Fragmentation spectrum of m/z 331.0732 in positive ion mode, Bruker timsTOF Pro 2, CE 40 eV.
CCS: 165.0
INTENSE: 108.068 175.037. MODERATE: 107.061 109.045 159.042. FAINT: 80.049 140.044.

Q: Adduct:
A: [M+H]+
Q: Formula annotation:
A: C14H13F3N2O2S
Q: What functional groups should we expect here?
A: sulfone; benzene ring; trifluoromethyl
Q: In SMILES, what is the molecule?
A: c1cc(CS(=O)(=O)Cc2cnc(C)cn2)ccc1C(F)(F)F
